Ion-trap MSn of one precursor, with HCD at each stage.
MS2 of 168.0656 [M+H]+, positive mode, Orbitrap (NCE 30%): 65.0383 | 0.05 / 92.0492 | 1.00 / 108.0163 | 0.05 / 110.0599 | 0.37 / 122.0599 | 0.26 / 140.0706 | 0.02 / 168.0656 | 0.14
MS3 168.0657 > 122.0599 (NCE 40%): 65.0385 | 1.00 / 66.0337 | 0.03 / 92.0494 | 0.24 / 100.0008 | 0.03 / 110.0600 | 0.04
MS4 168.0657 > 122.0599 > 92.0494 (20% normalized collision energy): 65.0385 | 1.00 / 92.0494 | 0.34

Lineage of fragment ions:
C8H10NO3+ -(CH2O2)-> C7H8NO+ -(CH2O)-> C6H6N+
What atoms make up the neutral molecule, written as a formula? C8H9NO3. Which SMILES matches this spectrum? COc1cc(C)cnc1C(=O)O.
